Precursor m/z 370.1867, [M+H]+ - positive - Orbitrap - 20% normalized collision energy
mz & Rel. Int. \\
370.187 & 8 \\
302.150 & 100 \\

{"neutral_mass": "369.1801", "candidate_formulas": "C15H27F3N3O2P (+0.3 ppm), C11H24F5N5O3 (-1.4 ppm), C19H23N5O3 (-1.8 ppm); 28 CHNOPSFCl formulas within 5 ppm", "formula": "C19H23N5O3", "fragments": "302.150 C16H20N3O3+", "smiles": "COc1cc2nc(CN3CCCC(n4ccnc4)C3)[nH]c(=O)c2cc1OC"}
